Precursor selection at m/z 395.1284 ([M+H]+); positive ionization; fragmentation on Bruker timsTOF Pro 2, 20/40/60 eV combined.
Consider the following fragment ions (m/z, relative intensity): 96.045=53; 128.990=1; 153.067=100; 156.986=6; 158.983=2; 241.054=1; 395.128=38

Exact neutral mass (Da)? 394.1208
Provide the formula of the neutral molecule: C18H20ClFN4O3
Key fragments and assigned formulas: 156.986 C7H3ClFO+; 96.045 C5H6NO+
Structure, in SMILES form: Cn1cc(CN(C(=O)c2ccc(F)cc2Cl)C2CCNC2)c(=O)n(C)c1=O
